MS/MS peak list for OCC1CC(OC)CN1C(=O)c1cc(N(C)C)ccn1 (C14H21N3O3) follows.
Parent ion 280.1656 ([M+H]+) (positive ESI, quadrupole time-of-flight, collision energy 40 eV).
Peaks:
strong (>30%): 121.077 [C7H9N2+]
medium (5-30%): 82.065 [C5H8N+] 106.053 [C6H6N2+] 114.092 [C6H12NO+] 139.087 149.072 [C8H9N2O+] 167.082 262.156 [C14H20N3O2+]
weak (<5%): 80.050 [C5H6N+] 92.050 [C6H6N+] 93.058 [C6H7N+] 94.066 [C6H8N+] 190.098 [C10H12N3O+] 230.130 [C13H16N3O+]
CCS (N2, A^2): 165.0
